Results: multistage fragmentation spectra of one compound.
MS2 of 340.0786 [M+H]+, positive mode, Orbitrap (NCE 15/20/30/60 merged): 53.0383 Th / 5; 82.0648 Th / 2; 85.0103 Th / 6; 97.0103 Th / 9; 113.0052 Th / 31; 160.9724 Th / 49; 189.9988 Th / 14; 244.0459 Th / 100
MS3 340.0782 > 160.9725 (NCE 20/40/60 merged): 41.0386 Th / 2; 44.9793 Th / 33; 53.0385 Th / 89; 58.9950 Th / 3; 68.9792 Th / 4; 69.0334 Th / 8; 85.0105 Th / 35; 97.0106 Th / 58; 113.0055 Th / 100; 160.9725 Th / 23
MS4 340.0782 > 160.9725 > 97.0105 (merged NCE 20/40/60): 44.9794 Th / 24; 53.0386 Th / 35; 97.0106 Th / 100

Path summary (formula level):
C14H18N3O3S2+ -(C9H13N3O)-> C5H5O2S2+ -(O2S)-> C5H5S+
Q: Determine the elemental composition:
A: C14H17N3O3S2
Q: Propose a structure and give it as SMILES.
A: C1(Oc2ncccn2)CCCN(S(=O)(=O)c2ccc(C)s2)C1
